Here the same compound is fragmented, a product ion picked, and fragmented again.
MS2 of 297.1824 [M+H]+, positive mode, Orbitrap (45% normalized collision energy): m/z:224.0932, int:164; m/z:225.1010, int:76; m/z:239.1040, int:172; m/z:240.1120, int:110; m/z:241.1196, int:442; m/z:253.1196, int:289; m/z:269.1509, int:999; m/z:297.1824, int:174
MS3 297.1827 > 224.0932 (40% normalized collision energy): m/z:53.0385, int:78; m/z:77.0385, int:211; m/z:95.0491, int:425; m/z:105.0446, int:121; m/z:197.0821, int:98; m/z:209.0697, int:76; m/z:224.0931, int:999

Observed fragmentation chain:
C16H21N6+ -(C4H11N)-> C12H10N5+
Which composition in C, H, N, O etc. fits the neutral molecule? C16H20N6. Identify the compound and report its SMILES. CCN(CC)c1nc(Nc2ccccc2)c2cnn(C)c2n1.
